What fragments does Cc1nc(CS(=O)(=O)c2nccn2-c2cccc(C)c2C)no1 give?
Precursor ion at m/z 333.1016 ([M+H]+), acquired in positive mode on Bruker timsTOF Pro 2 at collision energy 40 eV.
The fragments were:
STRONG (above 30% of base peak): 144.0817 / 171.0926 [C11H11N2+] / 173.1082 [C11H13N2+] / 189.0491 [C10H9N2S+] / 219.0592 [C11H11N2OS+]
MEDIUM (5-30%): 130.0659 / 132.0815 / 201.0490 [C11H9N2S+]
